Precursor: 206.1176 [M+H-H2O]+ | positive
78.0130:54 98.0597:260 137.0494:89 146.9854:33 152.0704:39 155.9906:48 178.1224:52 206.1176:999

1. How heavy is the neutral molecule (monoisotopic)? 223.1208
2. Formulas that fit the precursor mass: C12H17NO3 (+0.2 ppm), C10H19F2NS (+1.2 ppm), C7H18ClN5O (+4.0 ppm); 5 CHNOPSFCl formulas within 5 ppm
3. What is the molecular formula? C12H17NO3
4. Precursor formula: C12H16NO2+
5. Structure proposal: O=C(O)C1CC=CCC1C(=O)N1CCCC1
6. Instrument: Orbitrap ID-X
7. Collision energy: NCE 20
